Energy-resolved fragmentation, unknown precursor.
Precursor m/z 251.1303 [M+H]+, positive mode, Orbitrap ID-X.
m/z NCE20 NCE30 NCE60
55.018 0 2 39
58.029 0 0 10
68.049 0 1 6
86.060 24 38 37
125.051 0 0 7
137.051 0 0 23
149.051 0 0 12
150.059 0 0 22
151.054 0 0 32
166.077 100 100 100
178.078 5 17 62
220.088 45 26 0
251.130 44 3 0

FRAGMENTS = 220.088 C11H11FN3O+; 178.078 C9H9FN3+; 166.077 C8H9FN3+; 150.059 C8H7FN2+; 149.051 C8H6FN2+; 137.051 C7H6FN2+; 86.060 C4H8NO+; 58.029 C2H4NO+
FORMULA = C12H15FN4O
SMILES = CNC(=O)CCNc1nc2ccc(F)cc2n1C
